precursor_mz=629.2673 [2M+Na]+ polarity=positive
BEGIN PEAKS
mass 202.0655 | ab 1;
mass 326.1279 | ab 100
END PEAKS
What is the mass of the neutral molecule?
303.1383
Chemical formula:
C16H18FN3O2
Give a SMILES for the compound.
Cc1ccc(F)cc1NC(=O)CCn1cnc(C)c(C)c1=O
Which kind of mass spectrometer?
Bruker timsTOF Pro 2
CE:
40 eV
CCS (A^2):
236.2
